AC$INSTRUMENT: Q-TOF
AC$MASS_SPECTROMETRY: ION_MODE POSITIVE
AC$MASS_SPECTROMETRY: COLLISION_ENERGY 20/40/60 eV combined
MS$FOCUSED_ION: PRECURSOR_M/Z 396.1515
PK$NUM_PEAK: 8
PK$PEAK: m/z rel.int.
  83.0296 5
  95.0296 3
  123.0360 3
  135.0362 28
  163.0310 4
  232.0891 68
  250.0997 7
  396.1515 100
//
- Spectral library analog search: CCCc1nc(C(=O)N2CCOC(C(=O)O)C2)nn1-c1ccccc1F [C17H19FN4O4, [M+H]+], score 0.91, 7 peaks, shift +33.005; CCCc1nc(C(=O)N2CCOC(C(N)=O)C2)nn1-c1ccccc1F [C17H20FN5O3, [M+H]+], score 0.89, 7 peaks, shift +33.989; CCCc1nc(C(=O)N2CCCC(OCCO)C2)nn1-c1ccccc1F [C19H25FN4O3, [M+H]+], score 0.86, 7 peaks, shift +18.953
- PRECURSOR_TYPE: [M+H]+
- Computed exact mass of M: 395.1427
- State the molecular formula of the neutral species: C17H22FN5O3S
- Which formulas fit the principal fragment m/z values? 232.0891 C12H11FN3O+, 95.0296 C6H4F+
- Neutral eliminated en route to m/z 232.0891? C5H12N2O2S
- Calculate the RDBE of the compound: 9
- Enter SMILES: CCCc1nc(C(=O)N2CCC(NS(C)(=O)=O)C2)nn1-c1ccccc1F
